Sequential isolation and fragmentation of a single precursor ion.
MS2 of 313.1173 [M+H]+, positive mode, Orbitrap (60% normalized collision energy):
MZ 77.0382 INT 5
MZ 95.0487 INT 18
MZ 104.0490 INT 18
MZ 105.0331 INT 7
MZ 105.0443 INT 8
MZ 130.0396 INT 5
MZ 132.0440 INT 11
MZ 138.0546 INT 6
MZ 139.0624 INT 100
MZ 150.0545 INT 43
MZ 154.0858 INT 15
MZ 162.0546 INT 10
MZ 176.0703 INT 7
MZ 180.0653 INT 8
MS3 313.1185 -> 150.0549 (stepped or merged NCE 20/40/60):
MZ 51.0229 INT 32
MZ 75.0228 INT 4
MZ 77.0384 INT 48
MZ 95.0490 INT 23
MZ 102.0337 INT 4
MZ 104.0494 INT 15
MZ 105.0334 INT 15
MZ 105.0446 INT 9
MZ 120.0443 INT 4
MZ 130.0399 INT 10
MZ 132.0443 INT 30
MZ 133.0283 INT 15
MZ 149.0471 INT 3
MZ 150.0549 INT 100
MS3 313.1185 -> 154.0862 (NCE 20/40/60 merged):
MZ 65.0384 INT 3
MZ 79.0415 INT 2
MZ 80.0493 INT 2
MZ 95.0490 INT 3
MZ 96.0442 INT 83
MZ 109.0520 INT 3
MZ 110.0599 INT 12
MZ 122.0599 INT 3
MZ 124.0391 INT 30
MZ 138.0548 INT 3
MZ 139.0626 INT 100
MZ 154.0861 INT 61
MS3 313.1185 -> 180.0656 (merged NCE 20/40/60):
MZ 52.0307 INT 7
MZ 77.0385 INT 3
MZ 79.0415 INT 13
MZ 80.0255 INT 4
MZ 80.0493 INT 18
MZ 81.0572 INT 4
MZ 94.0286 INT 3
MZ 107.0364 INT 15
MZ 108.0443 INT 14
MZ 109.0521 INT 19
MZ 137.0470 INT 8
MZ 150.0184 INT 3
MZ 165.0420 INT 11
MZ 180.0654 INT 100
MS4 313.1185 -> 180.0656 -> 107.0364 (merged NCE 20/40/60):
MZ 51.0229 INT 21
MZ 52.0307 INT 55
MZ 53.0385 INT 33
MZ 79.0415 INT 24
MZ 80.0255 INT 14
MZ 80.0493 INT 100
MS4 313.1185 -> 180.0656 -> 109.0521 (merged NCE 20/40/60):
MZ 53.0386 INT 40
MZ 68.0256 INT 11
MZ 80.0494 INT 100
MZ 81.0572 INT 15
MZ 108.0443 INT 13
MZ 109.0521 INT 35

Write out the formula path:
C17H17N2O4+ -(C9H9NO2)-> C8H8NO2+
C17H17N2O4+ -(C9H5NO2)-> C8H12NO2+
C17H17N2O4+ -(C8H7NO)-> C9H10NO3+ -(C3H5O2)-> C6H5NO+
C17H17N2O4+ -(C8H7NO)-> C9H10NO3+ -(C3H3O2)-> C6H7NO+
1. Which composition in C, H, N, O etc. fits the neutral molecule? C17H16N2O4
2. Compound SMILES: COc1ccc(OC)c(NC(=O)Cc2noc3ccccc23)c1
